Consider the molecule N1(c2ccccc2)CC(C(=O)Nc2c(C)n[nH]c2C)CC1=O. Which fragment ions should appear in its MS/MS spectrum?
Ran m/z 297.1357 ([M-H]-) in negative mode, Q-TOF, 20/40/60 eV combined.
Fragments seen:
<peaks>
297.136 ... 100%
192.078 ... 91%
164.082 ... 51%
136.051 ... 29%
204.077 ... 20%
92.050 ... 6%
110.072 ... 6%
186.053 ... 3%
120.058 ... 2%
</peaks>
Collision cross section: 173.4
